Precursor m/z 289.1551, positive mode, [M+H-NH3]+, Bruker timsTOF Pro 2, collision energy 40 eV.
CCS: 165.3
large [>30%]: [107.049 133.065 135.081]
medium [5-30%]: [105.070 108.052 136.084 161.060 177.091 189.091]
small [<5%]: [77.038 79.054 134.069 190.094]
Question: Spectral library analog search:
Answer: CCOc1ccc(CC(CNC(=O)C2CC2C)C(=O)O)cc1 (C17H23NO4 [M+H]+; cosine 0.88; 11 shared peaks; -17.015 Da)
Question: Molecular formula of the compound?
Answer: C16H23N3O3
Question: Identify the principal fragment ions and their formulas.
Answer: 161.060 C10H9O2+, 135.081 C9H11O+, 133.065 C9H9O+, 107.049 C7H7O+, 105.070 C8H9+
Question: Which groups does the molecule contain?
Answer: amide, urea, benzene ring
Question: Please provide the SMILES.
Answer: CCOc1ccc(CC(CNC(=O)NC2CC2)C(N)=O)cc1
